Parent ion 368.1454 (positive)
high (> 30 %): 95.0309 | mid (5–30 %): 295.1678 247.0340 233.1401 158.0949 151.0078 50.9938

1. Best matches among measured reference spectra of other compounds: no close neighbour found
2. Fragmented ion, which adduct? [M+H]+
3. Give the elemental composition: C17H17N7O3
4. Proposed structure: n1nc(C2CCN(C(=O)CNC(=O)c3cnc4ccccc4c3O)C2)n[nH]1
5. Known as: 4-hydroxy-N-{2-oxo-2-[3-(2H-1,2,3,4-tetrazol-5-yl)pyrrolidin-1-yl]ethyl}quinoline-3-carboxamide
6. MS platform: Bruker timsTOF Pro 2
7. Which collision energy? 20/40/60 eV combined
